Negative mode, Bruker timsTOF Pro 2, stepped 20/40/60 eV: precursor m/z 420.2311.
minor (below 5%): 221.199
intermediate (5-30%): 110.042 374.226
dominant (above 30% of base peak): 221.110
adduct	[M+HCOO]-
formula	C21H30FN3O2
fragments	374.226 C21H29FN3O2-; 221.110 C12H14FN2O-; 110.042 C6H5FN-
neutral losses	CH2O2 (formic acid from the adduct) to 374.226
groups	amide; urea; benzene ring; piperidine; aryl fluoride
smiles	CC1CCC(CNC(=O)N2CCC(C(=O)Nc3cccc(F)c3)CC2)CC1
